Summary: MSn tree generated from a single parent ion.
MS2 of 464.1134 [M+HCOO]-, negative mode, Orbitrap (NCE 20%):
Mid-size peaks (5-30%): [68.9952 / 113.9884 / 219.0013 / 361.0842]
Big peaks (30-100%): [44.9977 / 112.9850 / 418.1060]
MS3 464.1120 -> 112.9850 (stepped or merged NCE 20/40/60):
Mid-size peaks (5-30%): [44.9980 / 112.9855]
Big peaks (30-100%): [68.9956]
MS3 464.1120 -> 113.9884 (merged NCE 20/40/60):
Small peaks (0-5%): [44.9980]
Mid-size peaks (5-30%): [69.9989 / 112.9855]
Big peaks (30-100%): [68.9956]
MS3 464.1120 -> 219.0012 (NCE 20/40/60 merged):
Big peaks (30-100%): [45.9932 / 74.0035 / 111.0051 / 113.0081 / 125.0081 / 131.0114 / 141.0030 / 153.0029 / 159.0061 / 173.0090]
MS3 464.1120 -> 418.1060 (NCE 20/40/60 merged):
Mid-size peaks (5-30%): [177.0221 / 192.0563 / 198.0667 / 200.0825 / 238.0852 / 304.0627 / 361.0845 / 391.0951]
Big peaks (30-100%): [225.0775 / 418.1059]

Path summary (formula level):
C23H19ClN5O4- -(CH2O2)-> C22H17ClN5O2-
What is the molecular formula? C22H18ClN5O2. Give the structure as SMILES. CNC(=O)c1ccc(-c2cnc3cnc(C(=O)N(C)c4ccc(Cl)cc4)cn23)cc1.
